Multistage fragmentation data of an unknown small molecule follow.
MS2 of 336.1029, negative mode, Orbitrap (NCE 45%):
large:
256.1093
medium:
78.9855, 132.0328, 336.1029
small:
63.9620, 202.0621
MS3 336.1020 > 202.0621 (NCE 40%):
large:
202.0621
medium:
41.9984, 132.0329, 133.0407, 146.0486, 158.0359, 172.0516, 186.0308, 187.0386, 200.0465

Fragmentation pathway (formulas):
C15H18N3O4S- -(C5H10O2S)-> C10H8N3O2-
ADDUCT: [M-H]-
FORMULA: C15H19N3O4S
SMILES: c12ccc(C(=O)N3CCCC(S(C)(=O)=O)CC3)cc1[nH]c(=O)[nH]2
